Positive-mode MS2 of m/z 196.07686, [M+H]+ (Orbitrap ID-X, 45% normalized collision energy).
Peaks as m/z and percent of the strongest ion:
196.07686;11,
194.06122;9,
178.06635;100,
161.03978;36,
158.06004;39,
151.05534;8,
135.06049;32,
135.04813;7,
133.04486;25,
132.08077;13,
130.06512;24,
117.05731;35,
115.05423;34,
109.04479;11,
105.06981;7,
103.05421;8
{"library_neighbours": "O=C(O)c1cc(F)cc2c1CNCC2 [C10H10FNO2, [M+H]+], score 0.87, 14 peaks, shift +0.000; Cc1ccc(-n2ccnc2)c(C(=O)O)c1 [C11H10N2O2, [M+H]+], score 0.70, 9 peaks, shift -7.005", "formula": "C10H10FNO2", "fragments": "178.06635 C10H9FNO+; 161.03978 C10H6FO+; 158.06004 C10H8NO+; 135.06049 C9H8F+; 133.04486 C9H6F+; 130.06512 C9H8N+; 117.05731 C8H7N+; 115.05423 C9H7+", "neutral_losses": "H2O (water) to 178.06635", "groups": "carboxylic acid, secondary amine, benzene ring, aryl fluoride", "smiles": "Fc1ccc(C(=O)O)c2c1CCNC2"}
